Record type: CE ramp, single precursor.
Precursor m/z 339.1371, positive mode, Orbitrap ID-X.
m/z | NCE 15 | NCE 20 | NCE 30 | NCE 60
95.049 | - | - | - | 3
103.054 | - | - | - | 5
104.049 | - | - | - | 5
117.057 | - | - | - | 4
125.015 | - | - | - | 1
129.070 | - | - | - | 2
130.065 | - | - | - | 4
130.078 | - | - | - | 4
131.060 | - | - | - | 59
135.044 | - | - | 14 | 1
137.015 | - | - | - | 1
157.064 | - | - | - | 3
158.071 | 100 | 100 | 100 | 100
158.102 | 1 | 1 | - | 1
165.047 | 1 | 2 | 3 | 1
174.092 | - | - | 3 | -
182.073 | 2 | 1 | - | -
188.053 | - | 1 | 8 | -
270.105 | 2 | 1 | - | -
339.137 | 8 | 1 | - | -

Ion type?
[M+H]+
Top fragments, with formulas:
158.071 C9H8N3+
Formula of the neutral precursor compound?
C19H19ClN4
Propose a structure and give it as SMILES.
Clc1cccc(C2(CNC(c3ccccc3)c3ncn[nH]3)CC2)c1
